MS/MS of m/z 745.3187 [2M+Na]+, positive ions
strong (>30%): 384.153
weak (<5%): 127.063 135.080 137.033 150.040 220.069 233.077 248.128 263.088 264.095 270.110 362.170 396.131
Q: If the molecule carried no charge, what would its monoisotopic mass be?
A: 361.1638
Q: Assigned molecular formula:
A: C18H23N3O5
Q: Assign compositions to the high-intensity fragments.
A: 384.153 C18H23N3NaO5+
Q: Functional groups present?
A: amide, methoxy, benzene ring, morpholine
Q: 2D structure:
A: C(OC)c1nc(C2COCCN2C(=O)COc2c(C)cccc2C)no1
Q: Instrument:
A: Bruker timsTOF Pro 2
Q: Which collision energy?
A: 20/40/60 eV combined
Q: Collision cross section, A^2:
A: 264.0
